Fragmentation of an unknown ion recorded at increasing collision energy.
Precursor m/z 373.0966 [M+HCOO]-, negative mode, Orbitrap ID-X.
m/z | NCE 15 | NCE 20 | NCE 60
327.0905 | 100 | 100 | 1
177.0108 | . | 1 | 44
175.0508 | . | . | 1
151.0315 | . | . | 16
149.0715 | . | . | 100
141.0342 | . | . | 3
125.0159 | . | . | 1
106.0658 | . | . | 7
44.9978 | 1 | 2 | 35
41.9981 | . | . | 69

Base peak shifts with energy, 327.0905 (C18H16ClN2O2-) first, then 149.0715 (C8H9N2O-) at the top of the ramp.
- Fragmentation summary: 327.0905 C18H16ClN2O2-; 177.0108 C10H6ClO-; 151.0315 C9H8Cl-; 149.0715 C8H9N2O-; 41.9981 CNO-
- What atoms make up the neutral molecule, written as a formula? C18H17ClN2O2
- Candidate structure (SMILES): Cc1ccc(NC(=O)C2CC2c2ccc(Cl)cc2)cc1C(N)=O
